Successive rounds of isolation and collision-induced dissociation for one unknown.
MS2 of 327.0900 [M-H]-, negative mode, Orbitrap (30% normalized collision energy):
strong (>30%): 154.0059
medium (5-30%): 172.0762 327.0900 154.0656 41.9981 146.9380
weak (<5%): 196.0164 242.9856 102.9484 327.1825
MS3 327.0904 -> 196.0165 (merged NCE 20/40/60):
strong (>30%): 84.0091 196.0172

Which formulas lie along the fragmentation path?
C18H16ClN2O2- -(C9H9N)-> C9H7ClNO2-
FORMULA: C18H17ClN2O2
SMILES: O=C(NC(CO)Cc1c[nH]c2ccccc12)c1ccc(Cl)cc1
